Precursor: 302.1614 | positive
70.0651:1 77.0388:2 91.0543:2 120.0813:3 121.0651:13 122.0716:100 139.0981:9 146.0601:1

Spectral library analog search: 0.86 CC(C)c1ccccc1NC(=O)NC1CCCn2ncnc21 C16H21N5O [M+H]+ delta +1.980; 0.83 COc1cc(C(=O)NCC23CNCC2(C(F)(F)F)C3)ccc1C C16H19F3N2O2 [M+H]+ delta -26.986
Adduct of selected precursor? [M+H]+
Predicted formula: C15H19N5O2
Give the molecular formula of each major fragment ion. 139.0981 C6H11N4+; 122.0716 C6H8N3+; 121.0651 C8H9O+
rdbe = 9
Q: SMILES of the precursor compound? O=C(NCc1cccc(CO)c1)NC1CCCn2ncnc21
Identified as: 1-{[3-(hydroxymethyl)phenyl]methyl}-3-{5H,6H,7H,8H-[1,2,4]triazolo[1,5-a]pyridin-8-yl}urea
Instrument: Bruker timsTOF Pro 2
Which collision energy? 40 eV
Collision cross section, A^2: 164.5
